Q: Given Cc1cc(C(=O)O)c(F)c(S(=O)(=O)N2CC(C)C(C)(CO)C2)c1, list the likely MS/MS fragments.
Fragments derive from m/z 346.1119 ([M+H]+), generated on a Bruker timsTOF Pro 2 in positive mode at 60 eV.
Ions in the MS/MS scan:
strong (>30%): 77.0398 95.0301 [C6H4F+] 96.0814 [C6H10N+] 97.0455 [C6H6F+]
medium (5-30%): 94.0660 105.0341 [C7H5O+] 107.0300 [C7H4F+] 133.0294
CCS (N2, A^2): 173.6
